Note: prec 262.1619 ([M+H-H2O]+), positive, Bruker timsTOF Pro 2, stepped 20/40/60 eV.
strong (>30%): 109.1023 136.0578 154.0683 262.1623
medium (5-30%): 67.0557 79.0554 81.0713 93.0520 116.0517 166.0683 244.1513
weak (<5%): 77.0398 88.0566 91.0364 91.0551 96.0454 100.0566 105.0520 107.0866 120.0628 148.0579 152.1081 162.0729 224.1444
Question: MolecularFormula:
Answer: C13H23F2NO3
Question: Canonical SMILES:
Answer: CC(C)(O)C(F)(F)C(=O)NCC1(O)CCCCCC1
Question: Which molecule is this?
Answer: 2,2-difluoro-3-hydroxy-N-[(1-hydroxycycloheptyl)methyl]-3-methylbutanamide
